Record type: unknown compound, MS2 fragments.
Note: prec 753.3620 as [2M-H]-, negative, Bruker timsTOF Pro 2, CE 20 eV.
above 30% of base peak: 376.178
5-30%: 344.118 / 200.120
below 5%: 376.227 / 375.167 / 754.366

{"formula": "C21H23N5O2", "smiles": "NC(=O)c1ccc(CNC(=O)N2CCC(c3nc4ccccc4[nH]3)CC2)cc1", "name": "4-(1H-1,3-benzodiazol-2-yl)-N-[(4-carbamoylphenyl)methyl]piperidine-1-carboxamide"}
